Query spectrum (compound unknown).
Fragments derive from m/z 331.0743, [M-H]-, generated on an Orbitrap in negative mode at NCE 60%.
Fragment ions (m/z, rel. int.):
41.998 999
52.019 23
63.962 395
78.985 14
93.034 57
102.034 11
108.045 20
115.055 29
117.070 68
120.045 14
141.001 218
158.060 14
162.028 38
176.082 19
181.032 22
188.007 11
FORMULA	C16H16N2O4S
GROUPS	amide, sulfone, benzene ring, pyridine
SMILES	O=C(NOCc1cccnc1)C1CCS(=O)(=O)c2ccccc21
